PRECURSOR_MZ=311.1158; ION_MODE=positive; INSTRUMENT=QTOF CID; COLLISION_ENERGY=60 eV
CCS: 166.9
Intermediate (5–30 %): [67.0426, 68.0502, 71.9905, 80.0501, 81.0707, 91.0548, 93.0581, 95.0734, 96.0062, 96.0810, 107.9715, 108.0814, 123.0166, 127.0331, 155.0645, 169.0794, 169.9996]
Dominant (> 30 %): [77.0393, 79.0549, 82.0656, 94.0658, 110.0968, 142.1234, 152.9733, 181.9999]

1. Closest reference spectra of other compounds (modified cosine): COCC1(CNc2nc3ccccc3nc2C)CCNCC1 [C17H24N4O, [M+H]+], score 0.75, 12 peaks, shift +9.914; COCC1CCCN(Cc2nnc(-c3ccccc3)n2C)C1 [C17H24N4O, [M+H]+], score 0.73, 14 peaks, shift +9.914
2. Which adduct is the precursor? [M+H]+
3. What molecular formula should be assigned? C11H17F3N4OS
4. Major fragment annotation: 181.9999 C4H3F3N3S+; 152.9733 C3F3N2S+; 142.1234 C8H16NO+; 110.0968 C7H12N+; 82.0656 C5H8N+
5. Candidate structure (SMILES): COCC1(CNc2nnc(C(F)(F)F)s2)CCNCC1
